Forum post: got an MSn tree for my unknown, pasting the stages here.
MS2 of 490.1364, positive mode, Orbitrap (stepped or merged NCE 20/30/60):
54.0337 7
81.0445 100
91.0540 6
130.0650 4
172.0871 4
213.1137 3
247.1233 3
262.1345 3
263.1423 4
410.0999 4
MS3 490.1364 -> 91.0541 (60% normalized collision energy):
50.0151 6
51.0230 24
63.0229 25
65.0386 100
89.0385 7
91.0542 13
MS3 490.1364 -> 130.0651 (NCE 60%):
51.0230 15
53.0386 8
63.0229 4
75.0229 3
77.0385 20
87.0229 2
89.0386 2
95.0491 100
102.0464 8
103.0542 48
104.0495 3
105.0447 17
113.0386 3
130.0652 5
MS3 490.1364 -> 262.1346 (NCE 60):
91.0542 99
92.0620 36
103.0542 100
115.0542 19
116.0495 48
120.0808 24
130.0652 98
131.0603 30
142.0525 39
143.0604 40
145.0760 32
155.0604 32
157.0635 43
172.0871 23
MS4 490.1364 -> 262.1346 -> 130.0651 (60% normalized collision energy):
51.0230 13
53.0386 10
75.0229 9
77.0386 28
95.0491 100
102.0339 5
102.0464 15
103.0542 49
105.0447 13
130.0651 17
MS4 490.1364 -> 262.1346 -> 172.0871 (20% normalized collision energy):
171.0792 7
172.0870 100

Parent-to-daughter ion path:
C25H24N5O2S2+ -(C18H17N5O2S2)-> C7H7+
C25H24N5O2S2+ -(C16H16N4O2S2)-> C9H8N+
C25H24N5O2S2+ -(C8H8N2O2S2)-> C17H16N3+ -(C8H8N2)-> C9H8N+
C25H24N5O2S2+ -(C8H8N2O2S2)-> C17H16N3+ -(C7H6)-> C10H10N3+
Question: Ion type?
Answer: [M+H]+
Question: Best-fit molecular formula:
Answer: C25H23N5O2S2
Question: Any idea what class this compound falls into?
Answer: Benzodiazepines / 1,4-benzodiazepines
Question: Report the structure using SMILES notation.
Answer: [nH]1cncc1CN1CC(Cc2ccccc2)N(S(=O)(=O)c2cccs2)Cc2cc(C#N)ccc21
